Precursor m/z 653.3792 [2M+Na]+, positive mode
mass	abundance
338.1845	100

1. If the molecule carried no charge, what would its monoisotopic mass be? 315.1947
2. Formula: C18H25N3O2
3. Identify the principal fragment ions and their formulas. 338.1845 C18H25N3NaO2+
4. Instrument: Bruker timsTOF Pro 2
5. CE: 20 eV
6. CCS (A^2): 254.4
